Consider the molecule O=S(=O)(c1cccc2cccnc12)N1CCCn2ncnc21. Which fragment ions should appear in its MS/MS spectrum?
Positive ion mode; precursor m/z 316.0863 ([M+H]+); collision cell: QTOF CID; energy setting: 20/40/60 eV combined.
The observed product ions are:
101.0397=7
102.0441=4
123.0675=18 C5H7N4+
124.0749=13
128.0505=53 C9H6N+
129.0578=31 C9H7N+
192.0122=23 C9H6NO2S+
316.0871=100 C14H14N5O2S+
